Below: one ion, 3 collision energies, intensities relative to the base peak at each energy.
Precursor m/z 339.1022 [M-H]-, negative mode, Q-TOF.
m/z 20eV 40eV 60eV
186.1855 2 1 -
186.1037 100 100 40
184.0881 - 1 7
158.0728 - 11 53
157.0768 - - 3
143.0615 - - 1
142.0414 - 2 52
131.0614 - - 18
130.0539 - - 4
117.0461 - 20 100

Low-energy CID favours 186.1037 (C11H12N3-), whereas high-energy CID favours 117.0461 (C7H5N2-).
FORMULA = C18H17ClN4O
SMILES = O=C(Nc1cccc(Cl)c1)N1CCCC1c1nc2ccccc2[nH]1
